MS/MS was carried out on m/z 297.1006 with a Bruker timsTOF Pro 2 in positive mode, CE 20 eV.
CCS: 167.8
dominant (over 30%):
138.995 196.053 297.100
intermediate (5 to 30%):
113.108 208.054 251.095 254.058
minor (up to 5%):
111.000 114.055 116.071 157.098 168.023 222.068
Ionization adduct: [M+H]+. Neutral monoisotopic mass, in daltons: 296.0928. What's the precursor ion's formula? C14H18ClN2O3+. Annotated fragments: 254.058 C12H13ClNO3+, 251.095 C13H16ClN2O+, 196.053 C10H11ClNO+, 138.995 C7H4ClO+, 113.108 C6H13N2+. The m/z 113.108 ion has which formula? C6H13N2+. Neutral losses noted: CH2O2 (formic acid (or H2O + CO)) to 251.095. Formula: C14H17ClN2O3. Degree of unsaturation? 7. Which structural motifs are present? carboxylic acid; amide; tertiary amine; benzene ring; aryl chloride. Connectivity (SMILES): O=C(O)CN1CCCN(C(=O)c2ccc(Cl)cc2)CC1.
